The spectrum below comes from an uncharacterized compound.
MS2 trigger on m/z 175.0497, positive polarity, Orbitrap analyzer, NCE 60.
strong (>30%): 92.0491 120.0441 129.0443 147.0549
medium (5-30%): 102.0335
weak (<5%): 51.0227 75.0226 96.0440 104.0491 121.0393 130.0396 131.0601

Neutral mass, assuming [M+H]+: 175.0497 - 1.0073 = 174.0424 Da.
Mass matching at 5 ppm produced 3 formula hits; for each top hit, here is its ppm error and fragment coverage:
C6H10ClF3 +0.6 ppm, 0%
C4H7ClN6 +2.0 ppm, 1%
C9H6N2O2 -2.9 ppm, 99%
Alternative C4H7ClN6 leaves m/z 129.0443 unexplained; C9H6N2O2 annotates it as C8H5N2+.
Fragment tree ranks C9H6N2O2 first (-2.9 ppm, RDBE 8).
Taking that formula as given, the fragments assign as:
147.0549 C8H7N2O+, loss of carbon monoxide (CO)
129.0443 C8H5N2+, loss of formic acid (or H2O + CO) (CH2O2)
Annotation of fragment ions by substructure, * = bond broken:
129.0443 *c1ccc2cccnc2n1
This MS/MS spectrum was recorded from c12cccnc1nc(C(=O)O)cc2, which has the formula C9H6N2O2.
